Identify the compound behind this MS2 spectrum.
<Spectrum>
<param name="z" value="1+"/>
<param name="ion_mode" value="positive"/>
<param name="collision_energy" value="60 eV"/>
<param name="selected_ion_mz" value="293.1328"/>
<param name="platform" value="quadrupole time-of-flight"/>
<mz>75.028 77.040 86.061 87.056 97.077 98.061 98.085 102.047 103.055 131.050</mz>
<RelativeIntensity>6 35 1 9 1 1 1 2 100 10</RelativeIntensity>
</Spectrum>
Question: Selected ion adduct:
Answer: [M+H]+
Question: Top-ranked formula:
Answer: C15H20N2O2S
Question: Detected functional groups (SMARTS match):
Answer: amide, lactam, thioether, benzene ring
Question: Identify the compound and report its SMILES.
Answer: C1C(=O)NCCN(C(=O)C(C)SC)C1c1ccccc1
Question: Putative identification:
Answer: 1-[2-(methylsulfanyl)propanoyl]-7-phenyl-1,4-diazepan-5-one
